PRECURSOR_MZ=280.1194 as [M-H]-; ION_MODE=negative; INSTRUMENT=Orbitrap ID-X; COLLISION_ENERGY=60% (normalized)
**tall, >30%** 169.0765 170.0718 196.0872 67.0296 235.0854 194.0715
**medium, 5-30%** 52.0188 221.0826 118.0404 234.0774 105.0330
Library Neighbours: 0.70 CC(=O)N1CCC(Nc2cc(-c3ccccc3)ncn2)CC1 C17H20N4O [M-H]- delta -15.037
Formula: C15H15N5O
Fragments: 234.0774 C13H8N5-, 221.0826 C13H9N4-, 170.0718 C10H8N3-, 67.0296 C3H3N2-, 52.0188 C3H2N-
Rdbe: 11
Smiles: OCCn1cc(Nc2ccnc(-c3ccccc3)n2)cn1
